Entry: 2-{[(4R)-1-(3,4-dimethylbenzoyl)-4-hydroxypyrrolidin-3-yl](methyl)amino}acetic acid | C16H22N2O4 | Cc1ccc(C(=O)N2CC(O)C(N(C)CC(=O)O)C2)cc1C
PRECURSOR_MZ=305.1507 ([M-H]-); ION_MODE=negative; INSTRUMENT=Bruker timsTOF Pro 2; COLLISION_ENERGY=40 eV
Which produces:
Dominant (over 30%): m/z 190.088 [C11H12NO2-]; 162.093 [C10H12NO-]
Intermediate (5 to 30%): m/z 105.071 [C8H9-]; 172.077 [C11H10NO-]; 163.077; 84.009 [C3H2NO2-]; 149.061; 160.078 [C10H10NO-]; 188.109 [C12H14NO-]; 133.066 [C9H9O-]
Minor (up to 5%): m/z 88.040 [C3H6NO2-]; 198.093 [C13H12NO-]
Ion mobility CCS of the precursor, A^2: 184.2
